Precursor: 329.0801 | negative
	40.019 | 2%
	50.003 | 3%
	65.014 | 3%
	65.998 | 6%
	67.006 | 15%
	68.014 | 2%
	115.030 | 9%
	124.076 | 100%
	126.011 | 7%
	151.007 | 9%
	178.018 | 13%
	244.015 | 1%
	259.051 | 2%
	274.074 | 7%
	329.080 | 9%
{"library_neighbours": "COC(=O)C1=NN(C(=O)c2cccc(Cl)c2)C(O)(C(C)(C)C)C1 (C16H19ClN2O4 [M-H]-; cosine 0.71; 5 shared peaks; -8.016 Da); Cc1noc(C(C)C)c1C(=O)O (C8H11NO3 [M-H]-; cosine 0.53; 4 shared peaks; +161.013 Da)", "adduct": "[M-H]-", "neutral_mass": "330.0884", "candidate_formulas": "C10H15F4N4O2P (+1.5 ppm), C12H21F2O4PS (+2.3 ppm), C16H15ClN4O2 (-3.0 ppm), C9H11F5N6O2 (+3.1 ppm), C8H17Cl2FN8O (-3.8 ppm); 41 CHNOPSFCl formulas within 5 ppm", "formula": "C16H15ClN4O2", "fragments": "274.074 C14H13ClN3O-; 178.018 C8H5ClN3-; 151.007 C7H4ClN2-; 126.011 C6H5ClN-; 124.076 C7H10NO-; 115.030 C7H3N2-; 65.998 C3NO-", "rdbe": "11", "name": "ESI-09", "smiles": "CC(C)(C)c1cc(C(=O)C(C#N)=NNc2cccc(Cl)c2)no1", "instrument": "Orbitrap ID-X, MSn scans merged into one pseudo-MS2", "collision_energy": "merged NCE 20/30/40/60"}
